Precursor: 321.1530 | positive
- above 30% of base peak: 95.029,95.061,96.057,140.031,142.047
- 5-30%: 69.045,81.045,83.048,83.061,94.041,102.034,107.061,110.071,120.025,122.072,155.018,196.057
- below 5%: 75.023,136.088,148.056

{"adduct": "[M+H]+", "formula": "C16H18F2N4O", "precursor_ion": "C16H19F2N4O+", "smiles": "CCCn1cc(NC2CCN(c3c(F)cccc3F)C2=O)cn1", "instrument": "Bruker timsTOF Pro 2", "collision_energy": "60 eV", "ccs": "177.0"}
